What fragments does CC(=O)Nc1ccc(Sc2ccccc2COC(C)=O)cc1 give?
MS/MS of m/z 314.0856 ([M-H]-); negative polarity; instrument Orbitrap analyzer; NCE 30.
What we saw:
S > 30 % | 59.0133 150.0553 272.0743 314.0849
W ≤ 5 % | 41.0028 165.0247 230.0638
